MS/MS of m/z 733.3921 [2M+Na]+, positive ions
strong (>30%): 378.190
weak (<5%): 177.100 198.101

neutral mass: 355.2008
formula: C19H25N5O2
fragments: 378.190 C19H25N5NaO2+
smiles: Cn1nc(CCNC(=O)N2CC(NC(=O)C3CCC3)C2)c2ccccc21
name: 3-cyclobutaneamido-N-[2-(1-methyl-1H-indazol-3-yl)ethyl]azetidine-1-carboxamide
instrument: Bruker timsTOF Pro 2
collision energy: 20/40/60 eV combined
ccs: 265.0
